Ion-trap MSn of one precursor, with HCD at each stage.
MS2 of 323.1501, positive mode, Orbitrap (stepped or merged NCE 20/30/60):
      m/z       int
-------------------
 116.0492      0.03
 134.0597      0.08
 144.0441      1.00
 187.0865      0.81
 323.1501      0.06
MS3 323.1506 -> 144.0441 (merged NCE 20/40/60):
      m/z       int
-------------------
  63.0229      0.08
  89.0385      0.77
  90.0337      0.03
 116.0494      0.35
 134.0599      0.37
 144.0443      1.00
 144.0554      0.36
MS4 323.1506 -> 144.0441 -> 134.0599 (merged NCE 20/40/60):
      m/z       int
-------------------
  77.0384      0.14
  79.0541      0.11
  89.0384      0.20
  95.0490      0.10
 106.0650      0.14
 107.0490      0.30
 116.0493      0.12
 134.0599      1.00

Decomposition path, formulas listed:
C18H19N4O2+ -(C9H13N3O)-> C9H6NO+
{"adduct": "[M+H]+", "formula": "C18H18N4O2", "smiles": "O=C(NCCn1cnc(C2CC2)cc1=O)c1ccc2cc[nH]c2c1"}
